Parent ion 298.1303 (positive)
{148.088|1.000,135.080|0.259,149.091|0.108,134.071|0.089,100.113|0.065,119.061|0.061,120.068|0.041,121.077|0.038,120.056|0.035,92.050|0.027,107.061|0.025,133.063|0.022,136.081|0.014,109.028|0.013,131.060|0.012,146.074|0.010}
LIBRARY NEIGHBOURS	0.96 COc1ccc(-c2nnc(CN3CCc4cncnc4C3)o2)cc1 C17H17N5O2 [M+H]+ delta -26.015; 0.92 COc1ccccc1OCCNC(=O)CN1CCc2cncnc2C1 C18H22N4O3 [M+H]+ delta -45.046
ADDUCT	[M+H]+
NEUTRAL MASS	297.1226
FORMULA	C15H15N5O2
FRAGMENTS	148.088 C8H10N3+; 134.071 C7H8N3+; 119.061 C7H7N2+
SMILES	Cc1ccoc1-c1nnc(CN2CCc3cncnc3C2)o1
INSTRUMENT	Bruker timsTOF Pro 2
COLLISION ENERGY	40 eV
CCS	171.2
